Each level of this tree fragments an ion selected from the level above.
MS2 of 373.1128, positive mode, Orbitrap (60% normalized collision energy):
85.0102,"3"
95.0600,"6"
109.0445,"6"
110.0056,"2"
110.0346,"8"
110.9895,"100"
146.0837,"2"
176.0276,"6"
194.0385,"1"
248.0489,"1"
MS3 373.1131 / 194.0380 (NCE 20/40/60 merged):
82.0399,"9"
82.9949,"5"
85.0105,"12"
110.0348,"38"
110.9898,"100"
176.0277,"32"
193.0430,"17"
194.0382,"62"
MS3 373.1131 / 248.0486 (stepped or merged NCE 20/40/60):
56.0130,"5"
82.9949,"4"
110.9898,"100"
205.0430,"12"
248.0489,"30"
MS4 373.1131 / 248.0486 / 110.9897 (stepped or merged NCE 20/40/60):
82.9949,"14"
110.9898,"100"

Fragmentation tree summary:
C18H18FN4O2S+, minus C10H10FNO gives C8H8N3OS+
C18H18FN4O2S+, minus C7H8FN gives C11H10N3O2S+
ADDUCT: [M+H]+
FORMULA: C18H17FN4O2S
SMILES: c1(-c2cccs2)nc(C2CCN(C(=O)NCc3cccc(F)c3)C2)no1
